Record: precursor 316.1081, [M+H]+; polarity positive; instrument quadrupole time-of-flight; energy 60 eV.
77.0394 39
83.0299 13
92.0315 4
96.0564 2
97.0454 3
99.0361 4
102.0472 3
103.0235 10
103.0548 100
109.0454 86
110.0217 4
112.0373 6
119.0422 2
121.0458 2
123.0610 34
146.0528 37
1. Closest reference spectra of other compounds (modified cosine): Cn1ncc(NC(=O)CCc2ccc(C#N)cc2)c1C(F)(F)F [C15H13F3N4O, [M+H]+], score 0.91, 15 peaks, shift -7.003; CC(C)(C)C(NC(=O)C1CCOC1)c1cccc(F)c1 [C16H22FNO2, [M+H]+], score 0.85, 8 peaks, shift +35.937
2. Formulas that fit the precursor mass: C10H15FN7O2P (-0.2 ppm), C14H13F4N3O (+4.3 ppm), C12H10FN9O (+5.0 ppm), C13H18ClN3O4 (+7.1 ppm); 52 CHNOPSFCl formulas within 10 ppm
3. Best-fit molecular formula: C14H13F4N3O
4. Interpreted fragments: 146.0528 C5H6F2N3+, 123.0610 C8H8F+, 109.0454 C7H6F+, 103.0548 C8H7+
5. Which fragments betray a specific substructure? 109.0454 = fluorobenzyl
6. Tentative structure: FC(F)(F)c1c(NC(=O)CCc2ccccc2F)cnn1C
